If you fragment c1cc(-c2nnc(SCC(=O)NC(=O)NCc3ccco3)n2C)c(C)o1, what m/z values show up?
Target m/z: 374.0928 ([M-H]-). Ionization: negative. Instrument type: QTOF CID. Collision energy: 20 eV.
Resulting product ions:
179.046 6 C8H7N2O3-
194.039 70 C8H8N3OS-
251.061 100 C10H11N4O2S-
374.093 38 C16H16N5O4S-
CCS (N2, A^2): 188.0
